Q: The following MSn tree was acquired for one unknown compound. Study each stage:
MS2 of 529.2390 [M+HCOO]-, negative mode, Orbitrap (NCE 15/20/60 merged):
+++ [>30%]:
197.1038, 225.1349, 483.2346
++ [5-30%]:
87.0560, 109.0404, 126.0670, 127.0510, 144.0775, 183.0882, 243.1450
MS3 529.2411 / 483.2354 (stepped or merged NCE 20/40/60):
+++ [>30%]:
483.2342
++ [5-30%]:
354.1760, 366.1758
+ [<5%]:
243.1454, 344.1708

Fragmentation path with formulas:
C25H33N6O7-, minus CH2O2 gives C24H31N6O5-
formula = C24H32N6O5
class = Amino acids, peptides, and analogues
smiles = CC1NC(=O)CNC(=O)C(C(C)C)NC(=O)C(C)NC(=O)C(Cc2c[nH]c3ccccc23)NC1=O
